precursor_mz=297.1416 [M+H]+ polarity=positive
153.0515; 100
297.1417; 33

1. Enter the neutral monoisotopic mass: 296.1336
2. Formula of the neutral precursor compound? C15H18F2N2O2
3. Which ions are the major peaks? 153.0515 C9H7F2+
4. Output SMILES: C1N(CC=Cc2ccc(F)cc2F)CCCC1(O)C(N)=O
5. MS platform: Bruker timsTOF Pro 2
6. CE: 20 eV
7. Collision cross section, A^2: 170.8
